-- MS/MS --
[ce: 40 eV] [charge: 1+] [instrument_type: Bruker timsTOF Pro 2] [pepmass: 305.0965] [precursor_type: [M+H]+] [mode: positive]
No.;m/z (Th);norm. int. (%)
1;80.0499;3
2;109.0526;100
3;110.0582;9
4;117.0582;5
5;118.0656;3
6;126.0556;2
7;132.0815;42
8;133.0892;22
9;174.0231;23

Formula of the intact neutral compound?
C15H16N2O3S
Canonical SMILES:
c12ccccc1CCCN2S(=O)(=O)c1ccc(OC)nc1
